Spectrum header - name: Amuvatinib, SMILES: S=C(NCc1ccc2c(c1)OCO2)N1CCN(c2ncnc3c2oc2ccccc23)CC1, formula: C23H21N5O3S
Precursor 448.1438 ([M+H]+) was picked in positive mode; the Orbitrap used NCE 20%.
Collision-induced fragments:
135.044 100 C8H7O2+
255.124 46 C14H15N4O+
297.081 3 C15H13N4OS+
448.144 10 C23H22N5O3S+
